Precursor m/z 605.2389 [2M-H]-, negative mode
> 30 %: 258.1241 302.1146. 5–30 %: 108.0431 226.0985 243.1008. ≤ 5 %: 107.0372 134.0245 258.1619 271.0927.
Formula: C15H17N3O4
Precursor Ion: C30H33N6O8-
Fragments: 302.1146 C15H16N3O4-, 258.1241 C14H16N3O2-, 226.0985 C13H12N3O-, 134.0245 C7H4NO2-
Rdbe: 9
Smiles: COc1cc(C(=O)O)ccc1NC(=O)CCc1cnn(C)c1
Instrument: Bruker timsTOF Pro 2
Collision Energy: 40 eV
Ccs: 249.6
